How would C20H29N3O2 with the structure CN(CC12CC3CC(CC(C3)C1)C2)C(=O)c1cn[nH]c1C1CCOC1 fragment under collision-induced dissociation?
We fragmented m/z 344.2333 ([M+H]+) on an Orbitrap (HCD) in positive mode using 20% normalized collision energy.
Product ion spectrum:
344.233: 100% (C20H30N3O2+)
180.175: 16% (C12H22N+)
165.066: 7% (C8H9N2O2+)
137.071: 3% (C7H9N2O+)
